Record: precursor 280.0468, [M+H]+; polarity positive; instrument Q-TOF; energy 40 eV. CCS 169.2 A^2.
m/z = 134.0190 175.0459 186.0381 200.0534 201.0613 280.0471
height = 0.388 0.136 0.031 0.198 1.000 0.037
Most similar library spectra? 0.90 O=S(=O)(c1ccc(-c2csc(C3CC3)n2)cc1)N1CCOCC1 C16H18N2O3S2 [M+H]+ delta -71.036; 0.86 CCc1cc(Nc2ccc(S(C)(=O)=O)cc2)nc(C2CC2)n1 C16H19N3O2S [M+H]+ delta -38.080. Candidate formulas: C5H15ClFN5OS2 (+1.7 ppm), C13H13NO2S2 (+2.7 ppm), C7H15F2NO4S2 (-5.5 ppm); 43 CHNOPSFCl formulas within 10 ppm. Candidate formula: C13H13NO2S2. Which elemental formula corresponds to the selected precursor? C13H14NO2S2+. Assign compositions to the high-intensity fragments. 201.0613 C12H11NS+, 200.0534 C12H10NS+, 186.0381 C11H8NS+, 175.0459 C10H9NS+. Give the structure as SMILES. CS(=O)(=O)c1ccc(-c2csc(C3CC3)n2)cc1.
